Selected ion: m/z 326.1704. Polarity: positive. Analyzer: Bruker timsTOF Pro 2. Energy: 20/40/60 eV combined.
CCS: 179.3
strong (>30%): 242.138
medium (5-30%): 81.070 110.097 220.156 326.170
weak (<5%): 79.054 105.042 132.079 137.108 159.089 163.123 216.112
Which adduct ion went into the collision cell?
[M+Na]+
Formula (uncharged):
C14H21N7O
Can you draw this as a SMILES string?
Cc1nc(C2(NCc3nnnn3C3CC3)CCCCC2)no1
Compound:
N-[(1-cyclopropyl-1H-1,2,3,4-tetrazol-5-yl)methyl]-1-(5-methyl-1,2,4-oxadiazol-3-yl)cyclohexan-1-amine
